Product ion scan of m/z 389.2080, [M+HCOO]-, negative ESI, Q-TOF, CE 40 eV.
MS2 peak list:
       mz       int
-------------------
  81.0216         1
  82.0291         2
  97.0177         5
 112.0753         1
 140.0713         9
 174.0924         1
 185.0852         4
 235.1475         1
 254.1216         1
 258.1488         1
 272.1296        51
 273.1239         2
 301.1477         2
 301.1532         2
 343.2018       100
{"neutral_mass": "344.2100", "precursor_ion": "C21H29N2O5-", "fragments": "343.2018 C20H27N2O3-; 272.1296 C16H18NO3-; 185.0852 C12H11NO-; 140.0713 C7H10NO2-; 97.0177 C4H3NO2-", "neutral_losses": "CH2O2 (formic acid from the adduct) to 343.2018", "formula": "C20H28N2O3", "rdbe": "8", "groups": "amide, lactam, methoxy, benzene ring", "name": "N-[1-(4-methoxyphenyl)cyclopentyl]-5-oxo-1-(propan-2-yl)pyrrolidine-3-carboxamide", "smiles": "COc1ccc(C2(NC(=O)C3CC(=O)N(C(C)C)C3)CCCC2)cc1"}
